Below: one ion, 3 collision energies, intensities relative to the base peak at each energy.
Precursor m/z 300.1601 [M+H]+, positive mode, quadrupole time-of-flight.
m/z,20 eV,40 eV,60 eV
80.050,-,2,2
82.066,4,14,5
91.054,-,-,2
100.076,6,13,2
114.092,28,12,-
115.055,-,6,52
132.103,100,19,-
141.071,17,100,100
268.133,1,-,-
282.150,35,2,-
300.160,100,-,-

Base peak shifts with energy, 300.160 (C18H22NO3+) first, then 141.071 (C11H9+) at the top of the ramp.
FRAGMENTS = 282.150 C18H20NO2+; 141.071 C11H9+; 132.103 C6H14NO2+; 114.092 C6H12NO+; 100.076 C5H10NO+; 82.066 C5H8N+
FORMULA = C18H21NO3
SMILES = c12ccccc1ccc(CC(=O)N1CC(OC)CC1CO)c2
